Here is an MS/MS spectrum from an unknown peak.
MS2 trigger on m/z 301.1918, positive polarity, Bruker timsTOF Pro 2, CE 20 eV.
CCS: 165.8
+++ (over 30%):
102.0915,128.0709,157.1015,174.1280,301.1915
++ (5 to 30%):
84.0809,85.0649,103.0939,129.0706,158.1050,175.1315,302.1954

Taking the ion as [M+H]+, the neutral mass is 301.1918 - 1.0073 = 300.1845 Da.
Only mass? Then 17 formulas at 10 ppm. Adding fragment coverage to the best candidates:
C9H26FN6O2P +2.1 ppm, 81%
C18H24N2O2 +2.5 ppm, 88%
C11H21FN8O +7.6 ppm, 72%
Top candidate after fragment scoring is C18H24N2O2 at +2.5 ppm with RDBE 8.
The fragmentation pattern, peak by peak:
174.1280 C12H16N+, loss of C6H9NO2
157.1015 C12H13+, loss of C6H12N2O2
128.0709 C6H10NO2+, loss of C12H15N
102.0915 C5H12NO+, loss of C13H13NO
85.0649 C5H9O+, loss of C13H16N2O
84.0809 C5H10N+, loss of C13H15NO2
The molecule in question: (2R)-N-({2',3'-dihydrospiro[cyclopropane-1,1'-inden]-3-yl}methyl)-2-(hydroxymethyl)pyrrolidine-1-carboxamide (C18H24N2O2), SMILES O=C(NCC1CC12CCc1ccccc12)N1CCCC1CO.
